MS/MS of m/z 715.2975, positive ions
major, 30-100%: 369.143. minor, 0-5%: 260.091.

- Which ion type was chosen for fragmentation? [2M+Na]+
- What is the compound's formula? C18H22N2O5
- Assign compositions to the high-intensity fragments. 369.143 C18H22N2NaO5+
- Annotated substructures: ester, amide, methoxy, benzene ring
- Report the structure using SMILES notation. C(Oc1ccc(C(=O)N(C)CCC(=O)OC)cc1)c1c(C)noc1C
- What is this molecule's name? methyl 3-(1-{4-[(3,5-dimethyl-1,2-oxazol-4-yl)methoxy]phenyl}-N-methylformamido)propanoate
- MS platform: Bruker timsTOF Pro 2
- CE: 40 eV
- Collision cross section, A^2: 256.2
